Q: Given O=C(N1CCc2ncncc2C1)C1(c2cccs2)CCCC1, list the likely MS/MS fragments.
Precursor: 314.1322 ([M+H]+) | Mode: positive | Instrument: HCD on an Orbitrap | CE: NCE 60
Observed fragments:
intense, over 30%:
67.054 97.011 151.058
moderate, 5 to 30%:
85.011 91.054 107.060 119.060 119.086 134.071 136.087 162.066
faint, up to 5%:
69.070 80.049 82.065 92.049 109.076
